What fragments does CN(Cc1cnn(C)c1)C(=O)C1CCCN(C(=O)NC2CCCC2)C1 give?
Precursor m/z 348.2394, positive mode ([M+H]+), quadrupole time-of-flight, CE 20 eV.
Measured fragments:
237.171 (999, C12H21N4O+), 95.061 (930, C5H7N2+), 348.241 (321, C18H30N5O2+), 223.145 (115, C12H19N2O2+), 141.103 (96, C7H13N2O+), 252.171 (93, C13H22N3O2+), 169.098 (70, C8H13N2O2+), 263.151 (55, C13H19N4O2+), 219.161 (33, C12H19N4+)
